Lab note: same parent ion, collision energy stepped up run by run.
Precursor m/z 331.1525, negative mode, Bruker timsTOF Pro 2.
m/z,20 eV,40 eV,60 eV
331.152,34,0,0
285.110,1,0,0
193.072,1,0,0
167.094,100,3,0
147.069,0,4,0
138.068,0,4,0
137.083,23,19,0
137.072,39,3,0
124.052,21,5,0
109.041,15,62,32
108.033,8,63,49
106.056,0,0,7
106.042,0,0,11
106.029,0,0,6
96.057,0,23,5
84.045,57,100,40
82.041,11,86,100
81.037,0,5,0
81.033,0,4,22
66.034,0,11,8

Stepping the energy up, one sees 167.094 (C7H11N4O-) lose its lead to 82.041 (C3H4N3-).
In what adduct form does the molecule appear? [M-H]-. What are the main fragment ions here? 167.094 C7H11N4O-; 137.083 C6H9N4-; 137.072 C7H9N2O-; 124.052 C5H6N3O-; 109.041 C5H5N2O-; 106.042 C5H4N3-; 96.057 C4H6N3-; 84.045 C4H6NO-. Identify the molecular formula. C15H20N6O3. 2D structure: CCOc1ncccc1NC(=O)N1CCOC(c2nncn2C)C1.
